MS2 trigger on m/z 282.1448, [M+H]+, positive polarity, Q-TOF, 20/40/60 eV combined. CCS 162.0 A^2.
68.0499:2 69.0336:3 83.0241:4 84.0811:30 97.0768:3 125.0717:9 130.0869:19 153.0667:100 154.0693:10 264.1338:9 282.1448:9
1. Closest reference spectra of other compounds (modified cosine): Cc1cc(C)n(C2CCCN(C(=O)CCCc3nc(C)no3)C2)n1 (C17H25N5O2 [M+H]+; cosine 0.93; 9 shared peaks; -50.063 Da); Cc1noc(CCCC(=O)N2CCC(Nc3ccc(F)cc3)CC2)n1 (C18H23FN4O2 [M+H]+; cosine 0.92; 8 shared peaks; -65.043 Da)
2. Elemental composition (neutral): C13H19N3O4
3. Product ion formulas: 153.0667 C7H9N2O2+, 130.0869 C6H12NO2+, 84.0811 C5H10N+
4. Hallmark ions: 84.0811 = tetrahydropyridinium (piperidine type)
5. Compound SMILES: Cc1noc(CCCC(=O)N2CCCCC2C(=O)O)n1
